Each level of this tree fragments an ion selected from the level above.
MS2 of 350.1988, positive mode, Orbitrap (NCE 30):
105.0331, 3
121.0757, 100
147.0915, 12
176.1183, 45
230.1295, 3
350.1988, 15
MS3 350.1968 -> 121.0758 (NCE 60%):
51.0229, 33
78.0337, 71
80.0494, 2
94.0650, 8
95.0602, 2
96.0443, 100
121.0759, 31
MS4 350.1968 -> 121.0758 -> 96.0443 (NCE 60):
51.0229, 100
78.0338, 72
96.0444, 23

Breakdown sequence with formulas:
C20H24N5O+ -(C13H15N3O)-> C7H9N2+
{"adduct": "[M+H]+", "formula": "C20H23N5O", "smiles": "O=C(CN1CCN(c2ccccn2)CC1)N1N=CCC1c1ccccc1"}
